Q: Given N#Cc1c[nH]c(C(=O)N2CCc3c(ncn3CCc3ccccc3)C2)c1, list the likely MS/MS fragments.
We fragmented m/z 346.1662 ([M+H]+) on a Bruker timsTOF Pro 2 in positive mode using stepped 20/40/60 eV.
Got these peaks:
S, > 30 %: 105.0703 228.1502 346.1668. M, 5–30 %: 77.0386 79.0543 95.0607 103.0548 199.1233. W, ≤ 5 %: 124.0875.
CCS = 188.1
